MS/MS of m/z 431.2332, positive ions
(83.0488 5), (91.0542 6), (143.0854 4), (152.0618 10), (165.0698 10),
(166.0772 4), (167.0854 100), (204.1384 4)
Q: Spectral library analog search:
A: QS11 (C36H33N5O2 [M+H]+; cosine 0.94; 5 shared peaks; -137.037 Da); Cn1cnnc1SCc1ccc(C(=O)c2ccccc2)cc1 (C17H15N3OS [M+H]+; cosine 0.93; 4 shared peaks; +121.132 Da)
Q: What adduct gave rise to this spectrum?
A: [M+H]+
Q: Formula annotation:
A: C27H30N2O3
Q: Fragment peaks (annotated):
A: 167.0854 C13H11+, 165.0698 C13H9+, 152.0618 C12H8+, 91.0542 C7H7+, 83.0488 C5H7O+
Q: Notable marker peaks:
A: 91.0542 = benzyl/tropylium
Q: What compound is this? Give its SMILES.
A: c1ccccc1C(NC(=O)NCC(O)(c1ccccc1)C1CCOCC1)c1ccccc1
Q: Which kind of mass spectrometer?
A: Orbitrap ID-X
Q: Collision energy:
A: 60% (normalized)
